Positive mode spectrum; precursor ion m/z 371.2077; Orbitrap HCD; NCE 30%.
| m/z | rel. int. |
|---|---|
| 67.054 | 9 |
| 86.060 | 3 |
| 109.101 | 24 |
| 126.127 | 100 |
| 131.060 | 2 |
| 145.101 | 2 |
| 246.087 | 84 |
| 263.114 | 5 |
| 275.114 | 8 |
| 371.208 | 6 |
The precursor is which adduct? [M+H-H2O]+. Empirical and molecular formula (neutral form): C20H28N4O4. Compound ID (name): 1-[(1-hydroxycycloheptyl)methyl]-3-[2-(morpholin-4-yl)-1,3-benzoxazol-6-yl]urea. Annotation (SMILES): O=C(NCC1(O)CCCCCC1)Nc1ccc2nc(N3CCOCC3)oc2c1.
